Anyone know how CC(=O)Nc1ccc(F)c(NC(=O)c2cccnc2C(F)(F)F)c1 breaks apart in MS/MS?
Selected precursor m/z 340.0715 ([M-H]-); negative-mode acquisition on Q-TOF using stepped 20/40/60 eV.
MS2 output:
| m/z | Intensity | label |
| ----- | ----- | ----- |
| 132.033 | 34 | C7H4N2O- |
| 146.022 | 595 | C6H3F3N- |
| 151.031 | 439 | C7H4FN2O- |
| 175.051 | 33 | C9H7N2O2- |
| 193.041 | 886 | C9H6FN2O2- |
| 278.055 | 231 | C13H7F3N3O- |
| 320.065 | 999 | C15H9F3N3O2- |
| 340.071 | 687 | C15H10F4N3O2- |
